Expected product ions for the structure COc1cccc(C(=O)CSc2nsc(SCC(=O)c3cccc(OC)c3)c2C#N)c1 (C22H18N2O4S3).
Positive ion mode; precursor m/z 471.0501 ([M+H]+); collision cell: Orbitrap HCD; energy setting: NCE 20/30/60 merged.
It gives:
91.054   12 (C7H7+) / 92.025   3 (C6H4O+) / 95.049   10 (C6H7O+) / 105.044   4 / 107.049   4 (C7H7O+) / 121.064   27 (C8H9O+) / 125.059   20 / 133.101   4 / 135.044   100 (C8H7O2+) / 149.059   9 (C9H9O2+) / 334.998   7 (C14H11N2O2S3+) / 471.051   11 (C22H19N2O4S3+)
